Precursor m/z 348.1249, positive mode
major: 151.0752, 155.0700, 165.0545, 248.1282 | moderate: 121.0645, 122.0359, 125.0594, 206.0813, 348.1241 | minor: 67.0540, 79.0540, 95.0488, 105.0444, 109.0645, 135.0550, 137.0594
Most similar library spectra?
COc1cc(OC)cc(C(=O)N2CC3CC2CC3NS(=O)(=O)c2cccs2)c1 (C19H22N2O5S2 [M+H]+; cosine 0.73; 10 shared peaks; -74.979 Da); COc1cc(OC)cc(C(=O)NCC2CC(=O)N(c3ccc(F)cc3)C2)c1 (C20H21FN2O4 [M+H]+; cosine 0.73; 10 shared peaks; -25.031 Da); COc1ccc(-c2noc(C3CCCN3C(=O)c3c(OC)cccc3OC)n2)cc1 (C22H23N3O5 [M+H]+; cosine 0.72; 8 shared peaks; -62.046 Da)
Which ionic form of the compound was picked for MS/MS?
[M+H]+
Neutral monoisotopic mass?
347.1191
Composition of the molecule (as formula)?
C18H21NO4S
Which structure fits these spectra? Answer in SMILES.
C(=O)(c1cc(OC)cc(OC)c1)N1CCC(Oc2ccsc2)CC1
Which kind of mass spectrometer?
Orbitrap ID-X
Which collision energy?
NCE 20/30/60 merged
